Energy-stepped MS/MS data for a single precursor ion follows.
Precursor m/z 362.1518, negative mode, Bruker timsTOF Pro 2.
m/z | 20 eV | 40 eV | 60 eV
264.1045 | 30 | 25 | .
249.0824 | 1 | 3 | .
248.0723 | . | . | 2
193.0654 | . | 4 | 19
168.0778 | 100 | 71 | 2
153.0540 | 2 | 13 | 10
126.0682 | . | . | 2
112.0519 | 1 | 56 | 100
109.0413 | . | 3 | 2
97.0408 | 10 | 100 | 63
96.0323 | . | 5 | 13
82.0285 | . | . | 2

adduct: [M-H]-
fragments: 264.1045 C17H14NO2-, 193.0654 C14H9O-, 168.0778 C7H10N3O2-, 97.0408 C4H5N2O-, 96.0323 C4H4N2O-
formula: C21H21N3O3
smiles: Cc1cc(NC(=O)CN(C)C(=O)Cc2ccc(-c3ccccc3)cc2)no1
